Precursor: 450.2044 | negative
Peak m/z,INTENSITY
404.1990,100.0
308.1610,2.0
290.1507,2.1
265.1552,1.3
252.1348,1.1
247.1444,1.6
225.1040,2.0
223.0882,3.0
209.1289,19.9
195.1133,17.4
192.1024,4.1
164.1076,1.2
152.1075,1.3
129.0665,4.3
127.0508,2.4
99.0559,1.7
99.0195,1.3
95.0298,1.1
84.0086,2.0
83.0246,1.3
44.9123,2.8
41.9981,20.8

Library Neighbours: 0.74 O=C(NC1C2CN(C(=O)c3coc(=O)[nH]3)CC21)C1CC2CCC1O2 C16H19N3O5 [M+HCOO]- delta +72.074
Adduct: [M+HCOO]-
Formula: C21H28FN3O4
Fragments: 404.1990 C21H27FN3O4-; 209.1289 C11H17N2O2-; 195.1133 C10H15N2O2-; 129.0665 C5H9N2O2-; 41.9981 CNO-
Rdbe: 9
Groups: amide, imide, alcohol, urea, benzene ring, aryl fluoride
Smiles: CC1CC(C)CC2(C1)NC(=O)N(CC(=O)NC(C)C(O)c1ccc(F)cc1)C2=O
Instrument: Orbitrap ID-X
Collision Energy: NCE 15/20/60 merged
